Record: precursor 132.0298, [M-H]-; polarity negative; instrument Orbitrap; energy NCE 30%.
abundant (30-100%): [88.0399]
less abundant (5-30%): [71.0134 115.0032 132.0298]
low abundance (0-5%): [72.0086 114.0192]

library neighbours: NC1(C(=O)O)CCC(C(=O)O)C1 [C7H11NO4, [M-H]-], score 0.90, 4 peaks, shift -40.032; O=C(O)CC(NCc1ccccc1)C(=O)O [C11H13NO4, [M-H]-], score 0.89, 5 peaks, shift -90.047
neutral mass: 133.0375
formula: C4H7NO4
fragments: 115.0032 C4H3O4-; 88.0399 C3H6NO2-; 71.0134 C3H3O2-
class: Organic acids and derivatives > Carboxylic acids and derivatives > Amino acids, peptides, and analogues
np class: Amino acids and Peptides / Small peptides
smiles: NC(CC(=O)O)C(=O)O
reported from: Caenorhabditis elegans, Homo sapiens, Escherichia coli and others
